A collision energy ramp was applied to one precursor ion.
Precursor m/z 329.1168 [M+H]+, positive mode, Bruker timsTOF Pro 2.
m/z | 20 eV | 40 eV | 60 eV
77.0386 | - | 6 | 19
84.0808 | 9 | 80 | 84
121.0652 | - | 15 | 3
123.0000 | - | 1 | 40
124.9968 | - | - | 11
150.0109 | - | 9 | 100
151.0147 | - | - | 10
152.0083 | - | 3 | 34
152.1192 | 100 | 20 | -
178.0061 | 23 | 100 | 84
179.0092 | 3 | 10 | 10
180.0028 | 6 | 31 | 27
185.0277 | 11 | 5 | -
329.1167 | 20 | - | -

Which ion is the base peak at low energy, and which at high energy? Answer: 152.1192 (C8H14N3+) and 150.0109 (C8H5ClN+), respectively.
Fragment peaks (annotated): 178.0061 C9H5ClNO+, 152.1192 C8H14N3+, 150.0109 C8H5ClN+, 84.0808 C5H10N+, 77.0386 C6H5+. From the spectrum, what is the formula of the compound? C17H17ClN4O. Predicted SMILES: O=C(c1c[nH]c2cc(Cl)ccc12)N1CCCC(n2cccn2)C1.
